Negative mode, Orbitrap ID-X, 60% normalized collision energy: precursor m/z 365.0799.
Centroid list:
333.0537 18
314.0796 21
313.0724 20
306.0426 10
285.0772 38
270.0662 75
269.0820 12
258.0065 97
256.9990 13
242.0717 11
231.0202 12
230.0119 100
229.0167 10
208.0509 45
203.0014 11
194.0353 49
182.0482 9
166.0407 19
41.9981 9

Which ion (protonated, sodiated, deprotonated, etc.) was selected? [M-H]-. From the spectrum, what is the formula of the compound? C19H15ClN4O2. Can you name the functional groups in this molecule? amide; methoxy; benzene ring; pyridine; indole; aryl chloride. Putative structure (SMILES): c1(C(=O)Nc2c(OC)c(Cl)cc3c2[nH]c2cnccc23)cccnc1C.
